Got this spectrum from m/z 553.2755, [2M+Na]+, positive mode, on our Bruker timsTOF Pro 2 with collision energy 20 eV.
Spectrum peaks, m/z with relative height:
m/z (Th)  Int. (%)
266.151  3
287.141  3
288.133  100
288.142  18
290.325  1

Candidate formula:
C13H19N3O3
Formula, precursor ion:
C26H38N6NaO6+
Write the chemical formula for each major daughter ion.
288.133 C13H19N3NaO3+
